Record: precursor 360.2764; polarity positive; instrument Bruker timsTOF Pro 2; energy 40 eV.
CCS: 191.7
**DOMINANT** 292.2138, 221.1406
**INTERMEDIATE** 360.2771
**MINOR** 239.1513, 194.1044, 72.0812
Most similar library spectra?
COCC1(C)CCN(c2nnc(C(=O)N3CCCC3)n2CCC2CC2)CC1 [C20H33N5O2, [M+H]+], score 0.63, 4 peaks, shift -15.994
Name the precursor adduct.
[M+H]+
What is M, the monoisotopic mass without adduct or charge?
359.2685
Composition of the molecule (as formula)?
C20H33N5O
Assign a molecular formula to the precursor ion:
C20H34N5O+
Annotated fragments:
292.2138 C15H26N5O+; 221.1406 C11H17N4O+; 194.1044 C8H12N5O+
Give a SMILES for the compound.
C1(C)CCN(c2nnc(C(=O)N3CCCC3)n2CCC2CC2)CC1(C)C
